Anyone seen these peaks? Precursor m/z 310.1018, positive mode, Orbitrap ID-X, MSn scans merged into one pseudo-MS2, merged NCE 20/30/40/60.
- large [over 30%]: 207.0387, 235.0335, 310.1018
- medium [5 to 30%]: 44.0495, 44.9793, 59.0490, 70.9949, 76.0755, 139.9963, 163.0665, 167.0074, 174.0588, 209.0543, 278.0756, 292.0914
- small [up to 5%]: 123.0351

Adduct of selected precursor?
[M+H]+
Formula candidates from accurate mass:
C14H16FN3O2S (-0.7 ppm), C12H10F3N7 (-1.5 ppm), C14H13F6N (-2.2 ppm), C17H15N3OS (+3.0 ppm), C9H19F4N3S2 (-3.7 ppm); 24 CHNOPSFCl formulas within 5 ppm
Deduce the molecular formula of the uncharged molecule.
C14H16FN3O2S
Propose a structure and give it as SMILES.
N(CCOC)C(=O)Cc1csc(Nc2ccc(F)cc2)n1
